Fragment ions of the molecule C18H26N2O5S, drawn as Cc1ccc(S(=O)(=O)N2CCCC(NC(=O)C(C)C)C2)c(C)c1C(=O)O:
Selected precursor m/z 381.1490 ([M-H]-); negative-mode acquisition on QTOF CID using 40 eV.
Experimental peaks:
86.061 35
105.071 15
167.119 3
168.025 3
169.033 70
169.135 100
184.044 61
267.116 4
337.161 20
